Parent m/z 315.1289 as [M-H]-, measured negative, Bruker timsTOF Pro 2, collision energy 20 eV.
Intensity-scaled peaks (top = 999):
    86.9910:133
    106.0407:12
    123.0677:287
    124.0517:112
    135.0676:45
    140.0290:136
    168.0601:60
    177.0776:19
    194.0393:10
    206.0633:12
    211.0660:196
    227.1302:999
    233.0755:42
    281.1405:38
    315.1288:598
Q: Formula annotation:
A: C16H20N4OS
Q: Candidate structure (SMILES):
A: Cc1cc(N)nc(SC(C)C(=O)NCCc2ccccc2)n1
